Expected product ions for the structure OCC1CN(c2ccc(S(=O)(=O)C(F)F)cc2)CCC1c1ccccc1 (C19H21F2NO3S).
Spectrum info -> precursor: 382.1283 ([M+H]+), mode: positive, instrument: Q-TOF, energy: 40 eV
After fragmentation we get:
91.054=34, 105.058=24, 117.070=52, 119.073=271, 129.069=21, 144.082=28, 145.089=194, 145.102=32, 184.042=35, 218.008=30, 220.023=50, 234.040=1000, 236.036=53, 246.039=24, 249.152=144, 260.056=310, 267.162=176, 364.119=34, 382.127=29.
Ion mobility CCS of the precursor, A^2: 192.2
